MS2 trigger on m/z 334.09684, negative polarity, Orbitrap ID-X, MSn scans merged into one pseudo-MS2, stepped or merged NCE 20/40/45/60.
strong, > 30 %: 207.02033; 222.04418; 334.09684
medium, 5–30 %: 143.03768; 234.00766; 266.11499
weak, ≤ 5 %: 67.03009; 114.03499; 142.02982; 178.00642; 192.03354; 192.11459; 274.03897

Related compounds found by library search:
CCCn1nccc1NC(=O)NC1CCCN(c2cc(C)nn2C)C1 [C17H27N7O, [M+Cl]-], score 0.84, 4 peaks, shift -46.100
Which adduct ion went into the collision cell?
[M-H]-
Give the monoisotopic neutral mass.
335.1037
What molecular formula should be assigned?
C16H18ClN3O3
Which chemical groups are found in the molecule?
amide; methoxy; benzene ring; pyrazole; aryl chloride
SMILES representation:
COc1ccc(Cl)cc1-c1cc(NC(=O)CC2CCOC2)n[nH]1
